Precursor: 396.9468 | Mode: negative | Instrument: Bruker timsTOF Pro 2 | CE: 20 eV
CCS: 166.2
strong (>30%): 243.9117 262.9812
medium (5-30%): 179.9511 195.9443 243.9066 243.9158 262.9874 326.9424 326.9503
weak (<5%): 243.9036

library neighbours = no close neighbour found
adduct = [M-H]-
neutral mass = 397.9548
formula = C12H10BrF3N2O3S
fragments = 326.9424 C9H7BrF3N2OS-; 243.9066 C7H3BrNO2S-
smiles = N#Cc1cc(Br)cc(S(=O)(=O)N2CCC(O)(C(F)(F)F)C2)c1
